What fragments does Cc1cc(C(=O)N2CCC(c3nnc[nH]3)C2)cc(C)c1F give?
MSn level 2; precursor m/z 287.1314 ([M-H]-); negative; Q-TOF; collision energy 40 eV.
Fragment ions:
big peaks (above 30% of base peak): 108.056
mid-size peaks (5-30%): 165.070, 192.084, 287.133
Ion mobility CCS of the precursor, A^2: 179.7
